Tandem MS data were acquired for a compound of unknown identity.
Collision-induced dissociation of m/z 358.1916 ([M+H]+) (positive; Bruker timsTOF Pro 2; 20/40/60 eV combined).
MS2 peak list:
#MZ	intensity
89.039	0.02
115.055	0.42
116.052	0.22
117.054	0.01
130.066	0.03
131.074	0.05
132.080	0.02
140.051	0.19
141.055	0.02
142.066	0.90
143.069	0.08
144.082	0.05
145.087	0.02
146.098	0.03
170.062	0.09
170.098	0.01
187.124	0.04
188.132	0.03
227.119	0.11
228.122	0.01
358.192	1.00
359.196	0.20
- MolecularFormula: C23H23N3O
- Best-matching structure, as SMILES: N#Cc1ccc(C2(C(=O)N3CCCN4c5ccccc5CC4C3)CC2)cc1
